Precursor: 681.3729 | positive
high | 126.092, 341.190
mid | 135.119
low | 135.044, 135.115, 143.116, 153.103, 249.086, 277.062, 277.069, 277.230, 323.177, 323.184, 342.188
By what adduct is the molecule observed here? [2M+H]+. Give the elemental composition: C17H28N2O3S. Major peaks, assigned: 341.190 C17H29N2O3S+, 126.092 C7H12NO+. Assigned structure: CC1(C)C2CCC13CS(=O)(=O)N(CC1CCNC(=O)CC1)C3C2. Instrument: Bruker timsTOF Pro 2. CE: 60 eV. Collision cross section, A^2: 252.2.
